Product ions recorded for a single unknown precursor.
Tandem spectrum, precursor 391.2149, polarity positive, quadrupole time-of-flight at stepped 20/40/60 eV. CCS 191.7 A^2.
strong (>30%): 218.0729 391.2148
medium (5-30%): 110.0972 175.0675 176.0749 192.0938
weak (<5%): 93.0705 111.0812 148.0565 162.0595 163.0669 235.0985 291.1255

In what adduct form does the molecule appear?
[M+H]+
Mass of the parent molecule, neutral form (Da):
390.2067
Annotate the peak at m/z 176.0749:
C10H9FN2+
Proposed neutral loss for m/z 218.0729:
C9H19NO2
Provide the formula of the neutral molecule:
C20H27FN4O3
Tentative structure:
CCOC1CC(O)(CNC(=O)NCc2ccc(-n3ccnc3)c(F)c2)C1(C)C
